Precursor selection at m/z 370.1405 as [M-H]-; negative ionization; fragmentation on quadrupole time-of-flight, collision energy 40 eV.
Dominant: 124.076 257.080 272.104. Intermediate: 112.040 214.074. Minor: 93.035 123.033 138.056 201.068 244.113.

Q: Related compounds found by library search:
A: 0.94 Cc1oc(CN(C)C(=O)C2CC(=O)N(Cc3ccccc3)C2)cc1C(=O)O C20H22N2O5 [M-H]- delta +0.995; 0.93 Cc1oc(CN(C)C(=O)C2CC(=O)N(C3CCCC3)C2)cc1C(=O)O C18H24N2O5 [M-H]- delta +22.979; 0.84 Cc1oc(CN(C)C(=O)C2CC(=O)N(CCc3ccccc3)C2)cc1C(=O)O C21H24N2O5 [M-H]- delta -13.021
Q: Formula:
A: C19H21N3O5
Q: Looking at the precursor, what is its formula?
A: C19H20N3O5-
Q: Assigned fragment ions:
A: 138.056 C7H8NO2-, 124.076 C7H10NO-, 112.040 C5H6NO2-
Q: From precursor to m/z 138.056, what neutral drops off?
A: C12H12N2O3
Q: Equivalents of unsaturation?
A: 11
Q: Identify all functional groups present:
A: carboxylic acid, amide, lactam, pyridine, furan
Q: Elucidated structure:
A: Cc1oc(CN(C)C(=O)C2CC(=O)N(Cc3ccccn3)C2)cc1C(=O)O
